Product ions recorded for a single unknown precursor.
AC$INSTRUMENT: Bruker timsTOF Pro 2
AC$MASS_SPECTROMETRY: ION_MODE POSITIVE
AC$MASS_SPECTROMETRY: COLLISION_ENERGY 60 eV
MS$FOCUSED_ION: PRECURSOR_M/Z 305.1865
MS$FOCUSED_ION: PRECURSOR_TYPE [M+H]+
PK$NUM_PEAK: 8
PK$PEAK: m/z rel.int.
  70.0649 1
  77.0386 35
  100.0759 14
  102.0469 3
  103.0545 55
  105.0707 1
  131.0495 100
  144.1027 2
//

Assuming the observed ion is [M+H]+, M is 305.1865 - 1.0073 = 304.1792 Da.
Neutral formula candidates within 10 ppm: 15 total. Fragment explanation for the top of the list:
C10H24N8OS -0.5 ppm, 23%
C17H24N2O3 +1.7 ppm, 99%
C11H25N6O2P +5.1 ppm, 26%
C15H21FN6 -6.4 ppm, 44%
C10H21FN8O2 +6.8 ppm, 24%
Note: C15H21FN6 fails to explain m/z 144.1027, but C17H24N2O3 accounts for it as C7H14NO2+.
Scoring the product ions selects C17H24N2O3 (mass error +1.7 ppm, RDBE 7).
Diagnostic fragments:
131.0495 C9H7O+, loss of C8H18N2O2
103.0545 C8H7+, loss of C9H18N2O3
100.0759 C5H10NO+, loss of C12H15NO2; methylene-morpholinium
77.0386 C6H5+, loss of C11H20N2O3; phenyl
Structure: CN(Cc1coc2ccccc12)CC(O)CN1CCOCC1 (C17H24N2O3).
